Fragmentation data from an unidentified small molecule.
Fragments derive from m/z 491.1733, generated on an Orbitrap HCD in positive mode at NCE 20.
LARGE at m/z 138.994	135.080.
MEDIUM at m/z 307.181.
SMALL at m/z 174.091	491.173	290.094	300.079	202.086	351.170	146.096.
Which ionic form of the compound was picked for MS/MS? [M+H]+. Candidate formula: C28H27ClN2O4. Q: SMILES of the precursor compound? CCc1ccc(N2C(=O)CC(N(CCc3ccc(OC)cc3)C(=O)c3ccc(Cl)cc3)C2=O)cc1. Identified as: 4-chloro-N-[1-(4-ethylphenyl)-2,5-dioxopyrrolidin-3-yl]-N-[2-(4-methoxyphenyl)ethyl]benzamide.
